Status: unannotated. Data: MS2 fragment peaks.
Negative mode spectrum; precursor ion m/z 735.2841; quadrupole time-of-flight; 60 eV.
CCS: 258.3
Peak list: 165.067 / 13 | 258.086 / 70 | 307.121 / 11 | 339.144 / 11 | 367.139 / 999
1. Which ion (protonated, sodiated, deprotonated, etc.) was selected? [2M-H]-
2. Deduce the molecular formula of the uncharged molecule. C17H19F3N4O2
3. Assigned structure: Cc1cc(C(=O)N(C)CC2CCc3nc(C(F)(F)F)cn3C2)cc(O)n1
